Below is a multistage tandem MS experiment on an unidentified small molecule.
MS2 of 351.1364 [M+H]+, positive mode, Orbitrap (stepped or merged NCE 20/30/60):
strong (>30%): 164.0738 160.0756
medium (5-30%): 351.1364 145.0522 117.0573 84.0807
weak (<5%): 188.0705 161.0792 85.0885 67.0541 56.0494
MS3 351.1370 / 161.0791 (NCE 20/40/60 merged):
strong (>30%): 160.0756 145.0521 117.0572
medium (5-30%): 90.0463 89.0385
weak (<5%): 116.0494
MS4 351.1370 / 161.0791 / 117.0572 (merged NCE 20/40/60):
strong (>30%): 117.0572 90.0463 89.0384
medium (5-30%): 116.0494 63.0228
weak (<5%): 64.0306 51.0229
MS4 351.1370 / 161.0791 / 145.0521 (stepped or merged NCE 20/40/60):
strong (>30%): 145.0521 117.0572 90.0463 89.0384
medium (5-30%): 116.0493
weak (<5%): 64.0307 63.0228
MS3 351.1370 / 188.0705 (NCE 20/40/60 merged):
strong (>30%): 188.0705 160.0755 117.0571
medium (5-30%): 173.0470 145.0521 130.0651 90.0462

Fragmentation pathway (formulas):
C17H23N2O4S+, minus C6H13NO2S gives C11H10NO2+
FORMULA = C17H22N2O4S
SMILES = COc1ccc2[nH]cc(CC(=O)N3CCC(CS(C)(=O)=O)C3)c2c1
